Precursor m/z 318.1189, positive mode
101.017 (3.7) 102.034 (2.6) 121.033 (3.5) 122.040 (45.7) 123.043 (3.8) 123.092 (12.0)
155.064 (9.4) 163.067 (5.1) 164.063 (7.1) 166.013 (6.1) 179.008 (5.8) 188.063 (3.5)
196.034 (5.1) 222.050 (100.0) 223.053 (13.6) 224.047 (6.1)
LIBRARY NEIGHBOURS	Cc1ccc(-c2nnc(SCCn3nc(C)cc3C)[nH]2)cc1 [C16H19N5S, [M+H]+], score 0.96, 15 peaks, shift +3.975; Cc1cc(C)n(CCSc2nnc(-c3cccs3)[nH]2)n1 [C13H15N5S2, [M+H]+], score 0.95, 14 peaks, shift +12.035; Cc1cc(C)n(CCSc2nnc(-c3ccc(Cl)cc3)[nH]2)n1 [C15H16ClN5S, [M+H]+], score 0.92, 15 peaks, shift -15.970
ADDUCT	[M+H]+
FORMULA	C15H16FN5S
FRAGMENTS	222.050 C10H9FN3S+, 179.008 C8H4FN2S+, 164.063 C8H7FN3+, 155.064 C7H11N2S+, 123.092 C7H11N2+
SMILES	Cc1cc(C)n(CCSc2nnc(-c3ccccc3F)[nH]2)n1
NAME	3-{[2-(3,5-dimethyl-1H-pyrazol-1-yl)ethyl]sulfanyl}-5-(2-fluorophenyl)-4H-1,2,4-triazole
INSTRUMENT	Bruker timsTOF Pro 2
COLLISION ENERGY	40 eV
CCS	169.1
